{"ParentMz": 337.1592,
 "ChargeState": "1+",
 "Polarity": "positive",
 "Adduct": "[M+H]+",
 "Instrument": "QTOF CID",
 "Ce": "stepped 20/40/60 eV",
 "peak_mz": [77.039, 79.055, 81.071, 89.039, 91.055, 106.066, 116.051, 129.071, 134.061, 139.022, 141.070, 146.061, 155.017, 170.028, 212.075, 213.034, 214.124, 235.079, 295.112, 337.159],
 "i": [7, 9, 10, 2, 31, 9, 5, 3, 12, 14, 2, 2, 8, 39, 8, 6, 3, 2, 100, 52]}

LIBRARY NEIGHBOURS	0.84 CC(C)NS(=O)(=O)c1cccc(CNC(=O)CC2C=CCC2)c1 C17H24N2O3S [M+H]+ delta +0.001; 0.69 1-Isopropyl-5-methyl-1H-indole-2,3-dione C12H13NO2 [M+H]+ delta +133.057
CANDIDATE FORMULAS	C17H24N2O3S (+3.5 ppm), C10H24F3N4O3P (-5.6 ppm), C12H22F2N6OS (-7.3 ppm); 48 CHNOPSFCl formulas within 10 ppm
FORMULA	C17H24N2O3S
DIAGNOSTIC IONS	91.055 = benzyl/tropylium; 77.039 = phenyl
SMILES	O=C(NCc1cccc(S(=O)(=O)NC(C)C)c1)C1CC=CCC1
NAME	N-({3-[(propan-2-yl)sulfamoyl]phenyl}methyl)cyclohex-3-ene-1-carboxamide
